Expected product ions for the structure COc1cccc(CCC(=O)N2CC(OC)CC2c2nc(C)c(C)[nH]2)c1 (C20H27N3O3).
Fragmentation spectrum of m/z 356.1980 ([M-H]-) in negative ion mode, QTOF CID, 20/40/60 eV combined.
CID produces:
```
133.0766 | 16 <C8H9N2->
135.0928 | 26 <C8H11N2->
145.0754 | 4
162.1042 | 18 <C9H12N3->
178.0878 | 16 <C10H12NO2->
194.1299 | 8 <C10H16N3O->
324.1727 | 100 <C19H22N3O2->
356.1991 | 24 <C20H26N3O3->
```
